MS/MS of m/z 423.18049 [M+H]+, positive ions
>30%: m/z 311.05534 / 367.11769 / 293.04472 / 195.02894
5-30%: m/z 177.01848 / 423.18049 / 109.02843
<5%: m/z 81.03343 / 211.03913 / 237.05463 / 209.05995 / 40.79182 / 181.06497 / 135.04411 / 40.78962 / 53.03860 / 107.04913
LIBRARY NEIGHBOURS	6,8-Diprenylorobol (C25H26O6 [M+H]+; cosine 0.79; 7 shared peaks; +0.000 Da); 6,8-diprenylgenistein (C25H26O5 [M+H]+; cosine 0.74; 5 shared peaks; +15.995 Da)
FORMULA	C25H26O6
FRAGMENTS	367.11769 C21H19O6+; 311.05534 C17H11O6+; 293.04472 C17H9O5+; 109.02843 C6H5O2+; 81.03343 C5H5O+
SMILES	CC(C)=CCc1c(O)c(CC=C(C)C)c2occ(-c3ccc(O)cc3O)c(=O)c2c1O
NAME	8-prenylluteone
MAIN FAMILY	Fabaceae
INSTRUMENT	Orbitrap ID-X
COLLISION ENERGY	merged NCE 20/30/60
